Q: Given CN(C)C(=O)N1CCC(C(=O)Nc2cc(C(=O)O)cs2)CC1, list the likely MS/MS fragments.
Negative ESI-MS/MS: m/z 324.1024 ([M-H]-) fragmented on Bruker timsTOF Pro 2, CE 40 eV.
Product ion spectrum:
         Ion m/z    rel. int. [%]            label
          80.981               14            C4HS-
          97.000                5          C4H3NS-
          98.008               29          C4H4NS-
         215.086               28
         222.126               78
         239.086                6     C11H15N2O2S-
         246.125              100
         280.112               17     C13H18N3O2S-
CCS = 182.3
